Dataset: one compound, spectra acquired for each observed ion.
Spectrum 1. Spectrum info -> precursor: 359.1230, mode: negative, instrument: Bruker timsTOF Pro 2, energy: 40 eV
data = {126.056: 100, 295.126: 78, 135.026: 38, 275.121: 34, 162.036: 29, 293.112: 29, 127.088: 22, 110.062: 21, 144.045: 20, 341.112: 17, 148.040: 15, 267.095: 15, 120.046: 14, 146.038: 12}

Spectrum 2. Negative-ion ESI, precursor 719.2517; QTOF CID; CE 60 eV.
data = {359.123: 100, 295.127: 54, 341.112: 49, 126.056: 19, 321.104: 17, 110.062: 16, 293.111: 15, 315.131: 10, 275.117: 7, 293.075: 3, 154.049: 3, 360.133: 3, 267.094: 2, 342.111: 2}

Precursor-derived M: 360.1303 from 359.1230 as [M-H]-, 360.1295 from 719.2517 as [2M-H]-.
Q: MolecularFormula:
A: C16H19F3N2O4
Q: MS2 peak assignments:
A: from the [2M-H]- precursor, 359.123 C16H18F3N2O4-, 341.112 C16H16F3N2O3-, 126.056 C6H8NO2-, 110.062 C6H8NO-
Q: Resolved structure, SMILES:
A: C1CCC(C(=O)O)N1CC(=O)NCc1cccc(OCC(F)(F)F)c1
